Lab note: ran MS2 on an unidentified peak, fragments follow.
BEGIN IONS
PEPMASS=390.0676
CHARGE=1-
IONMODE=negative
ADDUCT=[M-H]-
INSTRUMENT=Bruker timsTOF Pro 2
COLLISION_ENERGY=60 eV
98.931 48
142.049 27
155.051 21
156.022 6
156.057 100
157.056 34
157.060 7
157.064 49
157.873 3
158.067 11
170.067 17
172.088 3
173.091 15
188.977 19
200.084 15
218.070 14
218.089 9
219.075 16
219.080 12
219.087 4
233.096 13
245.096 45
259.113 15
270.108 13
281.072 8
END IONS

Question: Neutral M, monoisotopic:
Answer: 391.0757
Question: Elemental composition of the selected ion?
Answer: C18H17ClN3O3S-
Question: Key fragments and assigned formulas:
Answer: 270.108 C15H16N3S-; 188.977 C8HN2O2S-; 156.057 C9H6N3-
Question: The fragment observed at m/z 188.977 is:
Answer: C8HN2O2S-
Question: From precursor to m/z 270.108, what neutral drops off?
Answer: C3HClO3
Question: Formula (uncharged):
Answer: C18H18ClN3O3S
Question: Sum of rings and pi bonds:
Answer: 11
Question: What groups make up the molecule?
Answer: aniline nitrogen; sulfonamide; benzene ring; imidazole; aryl chloride
Question: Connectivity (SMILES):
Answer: Cc1cccc(S(=O)(=O)Nc2ccc3[nH]c(C4CCCO4)nc3c2)c1Cl
